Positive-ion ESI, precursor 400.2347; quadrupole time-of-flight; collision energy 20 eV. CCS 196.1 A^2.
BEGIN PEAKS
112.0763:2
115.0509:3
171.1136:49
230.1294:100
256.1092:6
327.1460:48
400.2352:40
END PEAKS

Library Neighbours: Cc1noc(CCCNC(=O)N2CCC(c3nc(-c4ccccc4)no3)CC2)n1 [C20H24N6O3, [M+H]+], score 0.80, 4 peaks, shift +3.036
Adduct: [M+H]+
Candidate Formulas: C21H29N5O3 (+1.0 ppm), C19H31F2N5S (+1.5 ppm), C13H34ClN9OS (-5.3 ppm), C18H33N5O3S (-7.5 ppm); 53 CHNOPSFCl formulas within 10 ppm
Formula: C21H29N5O3
Fragments: 327.1460 C17H19N4O3+, 256.1092 C14H14N3O2+, 230.1294 C13H16N3O+, 171.1136 C8H15N2O2+, 115.0509 C4H7N2O2+
Smiles: CCC(C)NC(=O)CCNC(=O)N1CCC(c2nc(-c3ccccc3)no2)CC1
